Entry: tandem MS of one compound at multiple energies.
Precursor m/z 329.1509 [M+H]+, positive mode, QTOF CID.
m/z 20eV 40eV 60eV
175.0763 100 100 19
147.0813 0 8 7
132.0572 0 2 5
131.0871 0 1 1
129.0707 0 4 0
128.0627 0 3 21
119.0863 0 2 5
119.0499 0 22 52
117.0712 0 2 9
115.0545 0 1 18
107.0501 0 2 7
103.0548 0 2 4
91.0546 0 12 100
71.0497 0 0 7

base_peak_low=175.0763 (C11H11O2+); base_peak_high=91.0546 (C7H7+)
List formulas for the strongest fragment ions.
175.0763 C11H11O2+, 128.0627 C10H8+, 119.0499 C8H7O+, 115.0545 C9H7+, 91.0546 C7H7+
Molecular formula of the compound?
C18H20N2O4
Give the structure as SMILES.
O=C1CC(N(C(=O)c2cccc(C3CCOC3)c2)C2CC2)C(=O)N1
